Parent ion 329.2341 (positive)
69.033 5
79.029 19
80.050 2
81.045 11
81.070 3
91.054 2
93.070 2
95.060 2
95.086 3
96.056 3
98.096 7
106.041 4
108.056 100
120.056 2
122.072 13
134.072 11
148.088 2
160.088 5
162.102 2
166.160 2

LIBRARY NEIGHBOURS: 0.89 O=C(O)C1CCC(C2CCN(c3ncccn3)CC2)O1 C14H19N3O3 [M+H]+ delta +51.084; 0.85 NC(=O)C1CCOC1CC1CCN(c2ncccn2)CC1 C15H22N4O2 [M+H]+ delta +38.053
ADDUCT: [M+H]+
FORMULA: C19H28N4O
SMILES: C1CCCCC(C2CCN(c3ncccn3)CC2)N1C(=O)C1CC1
NAME: 1-cyclopropanecarbonyl-2-[1-(pyrimidin-2-yl)piperidin-4-yl]azepane
INSTRUMENT: Bruker timsTOF Pro 2
COLLISION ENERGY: 60 eV
CCS: 175.1
